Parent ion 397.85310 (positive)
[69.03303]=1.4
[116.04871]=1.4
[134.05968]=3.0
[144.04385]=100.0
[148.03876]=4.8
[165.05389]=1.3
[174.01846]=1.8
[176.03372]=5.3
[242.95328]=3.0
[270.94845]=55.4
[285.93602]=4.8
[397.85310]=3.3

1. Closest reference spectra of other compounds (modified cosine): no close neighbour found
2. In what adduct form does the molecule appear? [M+H]+
3. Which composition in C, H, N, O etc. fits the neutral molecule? C9H5I2NO
4. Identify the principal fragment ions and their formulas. 270.94845 C9H6INO+; 144.04385 C9H6NO+
5. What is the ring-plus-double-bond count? 7
6. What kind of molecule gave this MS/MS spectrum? Organoheterocyclic compounds > Quinolines and derivatives > Haloquinolines
7. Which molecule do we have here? iodoquinol
8. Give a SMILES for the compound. Oc1c(I)cc(I)c2cccnc12
9. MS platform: Orbitrap ID-X
10. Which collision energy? 45% (normalized)
